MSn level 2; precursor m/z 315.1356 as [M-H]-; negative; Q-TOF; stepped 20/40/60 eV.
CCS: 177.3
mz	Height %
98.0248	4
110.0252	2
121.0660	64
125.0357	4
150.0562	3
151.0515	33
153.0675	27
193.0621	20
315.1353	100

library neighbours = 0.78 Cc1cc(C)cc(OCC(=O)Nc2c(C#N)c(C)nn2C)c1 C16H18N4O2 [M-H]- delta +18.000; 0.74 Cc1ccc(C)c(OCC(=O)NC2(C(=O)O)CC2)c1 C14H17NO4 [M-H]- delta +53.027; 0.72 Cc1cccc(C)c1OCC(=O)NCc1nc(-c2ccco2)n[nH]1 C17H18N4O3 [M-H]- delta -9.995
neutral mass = 316.1423
candidate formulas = C17H20N2O4 (+1.8 ppm), C15H25O5P (-3.4 ppm), C15H25FN2S2 (-4.6 ppm), C12H20F4N2O3 (+5.9 ppm); 46 CHNOPSFCl formulas within 10 ppm
formula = C17H20N2O4
fragments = 193.0621 C9H9N2O3-, 153.0675 C7H9N2O2-, 151.0515 C7H7N2O2-, 150.0562 C8H8NO2-, 125.0357 C5H5N2O2-, 121.0660 C8H9O-, 98.0248 C4H4NO2-
rdbe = 9
smiles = Cc1ccc(C)c(OCC(=O)N(C2CC2)C2CC(=O)NC2=O)c1
